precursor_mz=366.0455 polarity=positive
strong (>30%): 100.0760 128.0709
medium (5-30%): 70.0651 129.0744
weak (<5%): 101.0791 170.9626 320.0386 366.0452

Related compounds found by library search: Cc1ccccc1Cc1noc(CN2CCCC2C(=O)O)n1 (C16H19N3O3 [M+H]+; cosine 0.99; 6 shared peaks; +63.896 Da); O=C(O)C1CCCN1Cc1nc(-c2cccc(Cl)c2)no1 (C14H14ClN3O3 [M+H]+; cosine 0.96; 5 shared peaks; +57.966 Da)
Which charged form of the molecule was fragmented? [M+H]+
Identify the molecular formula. C15H16BrN3O3
Top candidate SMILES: O=C(O)C1CCCN1Cc1nc(Cc2cccc(Br)c2)no1
MS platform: Bruker timsTOF Pro 2
Collision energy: stepped 20/40/60 eV
Collision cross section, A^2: 171.0
